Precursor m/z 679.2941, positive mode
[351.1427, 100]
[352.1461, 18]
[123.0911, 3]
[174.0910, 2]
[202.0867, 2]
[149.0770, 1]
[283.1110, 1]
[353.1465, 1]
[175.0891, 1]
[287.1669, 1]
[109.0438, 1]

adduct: [2M+Na]+
formula: C17H20N4O3
fragments: 351.1427 C17H20N4NaO3+
smiles: COc1ccc(-c2noc(C3CCCN(C(=O)C4CC4)C3)n2)cn1
instrument: Bruker timsTOF Pro 2
collision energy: 60 eV
ccs: 248.7
